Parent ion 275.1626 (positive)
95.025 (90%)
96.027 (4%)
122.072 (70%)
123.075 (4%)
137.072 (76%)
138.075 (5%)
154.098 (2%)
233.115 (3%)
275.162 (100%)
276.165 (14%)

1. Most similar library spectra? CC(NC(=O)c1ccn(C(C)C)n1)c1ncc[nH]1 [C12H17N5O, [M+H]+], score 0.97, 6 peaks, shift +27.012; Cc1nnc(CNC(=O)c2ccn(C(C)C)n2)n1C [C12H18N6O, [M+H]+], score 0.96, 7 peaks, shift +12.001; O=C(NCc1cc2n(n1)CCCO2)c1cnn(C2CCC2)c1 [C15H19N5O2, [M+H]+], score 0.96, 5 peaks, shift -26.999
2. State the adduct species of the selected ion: [M+H]+
3. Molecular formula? C13H18N6O
4. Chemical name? 1-propyl-N-{5H,6H,7H,8H-[1,2,4]triazolo[1,5-a]pyridin-8-yl}-1H-pyrazole-5-carboxamide
5. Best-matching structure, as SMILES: CCCn1nccc1C(=O)NC1CCCn2ncnc21
6. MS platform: Bruker timsTOF Pro 2
7. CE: 20/40/60 eV combined
8. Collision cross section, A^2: 166.9
